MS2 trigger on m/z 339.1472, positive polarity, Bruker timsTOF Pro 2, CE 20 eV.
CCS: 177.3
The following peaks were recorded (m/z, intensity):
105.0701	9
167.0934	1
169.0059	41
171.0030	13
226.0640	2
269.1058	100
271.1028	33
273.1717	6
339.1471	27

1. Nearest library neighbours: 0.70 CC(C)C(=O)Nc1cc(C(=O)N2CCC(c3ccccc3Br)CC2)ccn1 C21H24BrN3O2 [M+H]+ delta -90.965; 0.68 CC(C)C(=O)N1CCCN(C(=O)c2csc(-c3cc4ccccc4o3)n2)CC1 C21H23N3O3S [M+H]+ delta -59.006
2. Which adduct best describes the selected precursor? [M+H]+
3. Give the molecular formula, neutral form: C17H23ClN2O3
4. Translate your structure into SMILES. Clc1ccc(C(=O)N2CCCN(C(=O)C(C)C)CC2)cc1OC
